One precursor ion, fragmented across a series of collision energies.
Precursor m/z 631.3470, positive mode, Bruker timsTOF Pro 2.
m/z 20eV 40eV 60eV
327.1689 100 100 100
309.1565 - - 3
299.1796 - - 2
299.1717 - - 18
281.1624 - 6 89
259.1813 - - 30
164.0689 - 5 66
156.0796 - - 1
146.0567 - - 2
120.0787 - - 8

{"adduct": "[2M+Na]+", "fragments": "327.1689 C17H24N2NaO3+, 281.1624 C16H22N2NaO+, 259.1813 C16H23N2O+, 164.0689 C7H11NNaO2+", "formula": "C17H24N2O3", "smiles": "OC(=O)C1(C)CCCN1CC(=O)N(c1ccccc1)C(C)C"}
